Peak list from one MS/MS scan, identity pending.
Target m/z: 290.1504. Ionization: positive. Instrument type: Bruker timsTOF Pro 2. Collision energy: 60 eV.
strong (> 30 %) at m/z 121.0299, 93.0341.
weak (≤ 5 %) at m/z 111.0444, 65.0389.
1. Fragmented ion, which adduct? [M+H]+
2. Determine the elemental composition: C15H19N3O3
3. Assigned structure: CCc1nonc1NC(=O)c1ccc(OCC(C)C)cc1
